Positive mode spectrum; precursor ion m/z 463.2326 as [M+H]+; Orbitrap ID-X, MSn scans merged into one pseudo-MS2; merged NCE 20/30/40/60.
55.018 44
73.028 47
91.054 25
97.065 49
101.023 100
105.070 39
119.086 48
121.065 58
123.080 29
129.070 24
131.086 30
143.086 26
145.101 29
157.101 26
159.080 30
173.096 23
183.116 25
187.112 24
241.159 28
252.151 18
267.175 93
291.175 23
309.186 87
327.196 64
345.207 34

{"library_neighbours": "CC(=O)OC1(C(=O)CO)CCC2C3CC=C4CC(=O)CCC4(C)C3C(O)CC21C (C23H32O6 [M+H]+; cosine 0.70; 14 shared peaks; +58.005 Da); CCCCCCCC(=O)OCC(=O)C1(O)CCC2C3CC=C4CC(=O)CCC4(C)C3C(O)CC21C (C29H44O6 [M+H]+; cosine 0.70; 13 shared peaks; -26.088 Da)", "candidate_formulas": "C25H34O8 (-0.1 ppm), C18H34N6O6S (-1.6 ppm), C15H35FN6O7S (-4.1 ppm); 83 CHNOPSFCl formulas within 5 ppm", "formula": "C25H34O8", "fragments": "327.196 C21H27O3+; 309.186 C21H25O2+; 267.175 C19H23O+; 121.065 C8H9O+; 101.023 C4H5O3+", "class": "Lipids and lipid-like molecules > Steroids and steroid derivatives > Pregnane steroids", "groups": "carboxylic acid; ester; ketone; alcohol; steroid-type tetracycle", "smiles": "CC12CCC(=O)C=C1CCC1C2C(O)CC2(C)C1CCC2(O)C(=O)COC(=O)CCC(=O)O", "name": "hydrocortisone hemisuccinate"}
